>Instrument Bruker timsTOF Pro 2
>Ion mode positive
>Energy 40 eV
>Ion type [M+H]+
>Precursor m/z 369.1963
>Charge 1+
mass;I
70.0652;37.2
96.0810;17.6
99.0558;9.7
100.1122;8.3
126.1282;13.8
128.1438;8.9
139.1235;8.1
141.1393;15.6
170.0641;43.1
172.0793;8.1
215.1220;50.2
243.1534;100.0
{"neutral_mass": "368.1882", "precursor_ion": "C17H29N4O3S+", "formula": "C17H28N4O3S", "rdbe": "6", "smiles": "Cc1cc(NC(=O)C(C)SCC(=O)N2CCC(N(CC)CC)C2)no1", "name": "2-({2-[3-(diethylamino)pyrrolidin-1-yl]-2-oxoethyl}sulfanyl)-N-(5-methyl-1,2-oxazol-3-yl)propanamide"}
